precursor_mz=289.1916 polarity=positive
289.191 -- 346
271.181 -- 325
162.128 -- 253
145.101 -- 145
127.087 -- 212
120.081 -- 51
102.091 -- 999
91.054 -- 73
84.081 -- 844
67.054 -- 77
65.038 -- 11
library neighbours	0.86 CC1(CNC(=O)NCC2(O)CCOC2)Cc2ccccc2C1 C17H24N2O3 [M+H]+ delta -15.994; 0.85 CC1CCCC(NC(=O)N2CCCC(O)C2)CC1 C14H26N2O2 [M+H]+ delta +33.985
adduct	[M+H]+
neutral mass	288.1838
candidate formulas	C17H24N2O2 (+1.9 ppm), C16H29ClO2 (-4.5 ppm), C12H25ClN6 (+4.9 ppm), C10H21FN8O (+7.2 ppm); 10 CHNOPSFCl formulas within 10 ppm
formula	C17H24N2O2
precursor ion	C17H25N2O2+
rdbe	7
smiles	O=C(NCC1(O)CCC1)NC(Cc1ccccc1)C1CC1
instrument	Bruker timsTOF Pro 2
collision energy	20 eV
ccs	167.1
